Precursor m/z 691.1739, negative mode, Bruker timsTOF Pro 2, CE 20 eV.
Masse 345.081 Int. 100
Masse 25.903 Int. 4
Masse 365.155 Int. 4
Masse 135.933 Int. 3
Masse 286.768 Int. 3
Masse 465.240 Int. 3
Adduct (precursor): [2M-H]-. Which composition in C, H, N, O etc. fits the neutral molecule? C16H15FN4O2S. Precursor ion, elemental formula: C32H29F2N8O4S2-.
